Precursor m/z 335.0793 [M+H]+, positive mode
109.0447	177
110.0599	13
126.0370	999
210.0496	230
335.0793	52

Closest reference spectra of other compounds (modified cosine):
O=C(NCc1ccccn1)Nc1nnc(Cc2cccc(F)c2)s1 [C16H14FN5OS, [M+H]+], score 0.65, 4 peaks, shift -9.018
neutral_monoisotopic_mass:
334.0722
Possible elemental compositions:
C15H15FN4S2 (-0.6 ppm), C14H17ClF2N2OS (+0.6 ppm), C11H24Cl2N2OS2 (+3.9 ppm), C19H14ClF3 (-4.8 ppm); 48 CHNOPSFCl formulas within 5 ppm
Determine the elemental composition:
C15H15FN4S2
Can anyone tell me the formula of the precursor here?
C15H16FN4S2+
Fragment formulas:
210.0496 C9H9FN3S+; 126.0370 C6H8NS+; 109.0447 C7H6F+
Which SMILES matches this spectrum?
Cc1ccsc1CNn1cnnc1SCc1ccccc1F
Chemical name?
3-[(2-fluorobenzyl)sulfanyl]-N-[(3-methylthiophen-2-yl)methyl]-4H-1,2,4-triazol-4-amine
Which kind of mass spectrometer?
Orbitrap ID-X
Collision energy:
NCE 20%
